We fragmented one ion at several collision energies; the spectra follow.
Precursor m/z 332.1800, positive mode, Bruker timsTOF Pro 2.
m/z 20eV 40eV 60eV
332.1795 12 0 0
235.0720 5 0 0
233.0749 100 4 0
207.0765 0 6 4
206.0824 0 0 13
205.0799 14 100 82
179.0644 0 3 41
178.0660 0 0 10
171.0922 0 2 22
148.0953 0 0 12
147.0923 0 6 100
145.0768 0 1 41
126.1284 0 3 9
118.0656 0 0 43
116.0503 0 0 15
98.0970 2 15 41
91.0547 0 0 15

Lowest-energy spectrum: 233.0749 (C12H13N2OS+) on top. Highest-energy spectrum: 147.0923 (C9H11N2+) on top.
Give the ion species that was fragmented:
[M+H]+
Identify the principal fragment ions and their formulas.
233.0749 C12H13N2OS+, 205.0799 C11H13N2S+, 179.0644 C9H11N2S+, 147.0923 C9H11N2+, 145.0768 C9H9N2+, 118.0656 C8H8N+, 116.0503 C8H6N+, 98.0970 C6H12N+
Composition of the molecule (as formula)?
C18H25N3OS
SMILES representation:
Cc1nc(SC(C)C(=O)N2CCCCCC2)c(C#N)c(C)c1C
Compound:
2-{[1-(azepan-1-yl)-1-oxopropan-2-yl]sulfanyl}-4,5,6-trimethylpyridine-3-carbonitrile
